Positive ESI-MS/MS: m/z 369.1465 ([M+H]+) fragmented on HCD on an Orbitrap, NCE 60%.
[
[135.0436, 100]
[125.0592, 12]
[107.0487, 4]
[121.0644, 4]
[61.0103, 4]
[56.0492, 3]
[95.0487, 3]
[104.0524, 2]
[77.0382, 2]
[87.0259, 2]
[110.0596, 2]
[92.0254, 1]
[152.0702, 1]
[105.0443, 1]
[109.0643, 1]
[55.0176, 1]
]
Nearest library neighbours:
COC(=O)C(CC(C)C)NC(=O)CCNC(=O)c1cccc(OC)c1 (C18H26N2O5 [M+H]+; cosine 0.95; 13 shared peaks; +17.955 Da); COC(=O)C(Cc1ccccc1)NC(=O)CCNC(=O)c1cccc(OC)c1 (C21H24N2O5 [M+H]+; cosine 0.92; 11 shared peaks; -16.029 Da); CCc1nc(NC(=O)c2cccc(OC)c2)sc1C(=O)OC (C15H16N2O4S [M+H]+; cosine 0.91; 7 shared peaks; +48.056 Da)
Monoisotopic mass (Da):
368.1406
Q: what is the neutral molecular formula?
C17H24N2O5S
Class-specific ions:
135.0436 = methylenedioxybenzyl or methoxybenzoyl
Report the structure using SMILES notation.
COC(=O)C(CCSC)NC(=O)CCNC(=O)c1cccc(OC)c1
